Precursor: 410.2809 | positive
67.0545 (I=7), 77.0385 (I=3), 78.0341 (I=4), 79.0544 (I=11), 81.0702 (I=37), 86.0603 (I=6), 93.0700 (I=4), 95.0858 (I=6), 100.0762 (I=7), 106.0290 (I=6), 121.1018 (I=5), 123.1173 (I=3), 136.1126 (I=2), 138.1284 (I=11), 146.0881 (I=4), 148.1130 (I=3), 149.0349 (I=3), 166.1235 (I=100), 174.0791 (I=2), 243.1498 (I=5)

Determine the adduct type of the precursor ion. [M+H]+. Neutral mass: 409.2729. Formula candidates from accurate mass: C25H35N3O2 (+1.7 ppm), C15H33F2N9O2 (+2.7 ppm), C20H36ClN7 (+3.8 ppm), C21H41ClFNO3 (-5.6 ppm), C21H31N9 (+8.3 ppm); 35 CHNOPSFCl formulas within 10 ppm. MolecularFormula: C25H35N3O2. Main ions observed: 166.1235 C10H16NO+; 138.1284 C9H16N+; 81.0702 C6H9+. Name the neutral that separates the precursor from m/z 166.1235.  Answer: C15H20N2O. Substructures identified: amide, pyridine, pyrrolidine. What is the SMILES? C1CCC(C2CCCC2)N1C(=O)c1ccc(C(=O)N2CCCC2C2CCCC2)cn1. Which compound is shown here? 2,5-bis(2-cyclopentylpyrrolidine-1-carbonyl)pyridine. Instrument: Bruker timsTOF Pro 2. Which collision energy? 60 eV. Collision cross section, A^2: 214.8.
